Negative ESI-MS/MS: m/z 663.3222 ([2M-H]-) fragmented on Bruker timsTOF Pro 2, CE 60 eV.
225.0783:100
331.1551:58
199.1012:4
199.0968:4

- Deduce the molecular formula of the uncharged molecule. C20H20N4O
- Molecular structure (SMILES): C1(c2n[nH]c(-c3cccc(NC(=O)C(C)c4ccccc4)c3)n2)CC1
